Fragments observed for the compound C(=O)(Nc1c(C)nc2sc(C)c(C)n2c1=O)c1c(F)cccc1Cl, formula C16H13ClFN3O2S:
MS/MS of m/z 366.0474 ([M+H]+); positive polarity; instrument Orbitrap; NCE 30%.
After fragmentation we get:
mz:156.9850 int:143
mz:165.0481 int:97
mz:167.0638 int:456
mz:256.0176 int:20
mz:267.0157 int:29
mz:322.0576 int:81
mz:348.0367 int:1000
mz:366.0471 int:166
